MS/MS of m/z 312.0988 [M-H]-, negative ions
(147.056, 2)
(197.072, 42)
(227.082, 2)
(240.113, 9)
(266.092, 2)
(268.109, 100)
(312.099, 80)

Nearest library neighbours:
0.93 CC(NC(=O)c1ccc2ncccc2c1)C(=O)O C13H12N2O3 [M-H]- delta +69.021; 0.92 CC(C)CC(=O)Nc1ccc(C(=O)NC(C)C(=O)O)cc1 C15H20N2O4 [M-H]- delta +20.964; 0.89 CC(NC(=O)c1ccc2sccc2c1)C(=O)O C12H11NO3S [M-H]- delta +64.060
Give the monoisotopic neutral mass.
313.1063
Predicted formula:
C16H15N3O4
Top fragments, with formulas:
268.109 C15H14N3O2-, 240.113 C14H14N3O-, 197.072 C12H9N2O-
Which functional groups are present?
carboxylic acid; amide; benzene ring; pyridine
Proposed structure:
CC(NC(=O)c1ccc(NC(=O)c2ccccn2)cc1)C(=O)O
Name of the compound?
2-{[4-(pyridine-2-amido)phenyl]formamido}propanoic acid
Instrument:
Bruker timsTOF Pro 2
Energy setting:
20 eV
CCS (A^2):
199.5
